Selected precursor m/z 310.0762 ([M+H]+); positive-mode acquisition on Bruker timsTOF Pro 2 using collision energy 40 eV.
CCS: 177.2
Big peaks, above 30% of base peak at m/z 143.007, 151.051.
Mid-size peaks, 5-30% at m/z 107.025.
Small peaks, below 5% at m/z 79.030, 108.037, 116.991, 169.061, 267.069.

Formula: C14H13ClFN3O2
Smiles: O=C(NCc1ccc(F)c(Cl)c1)c1cn2c(n1)COCC2
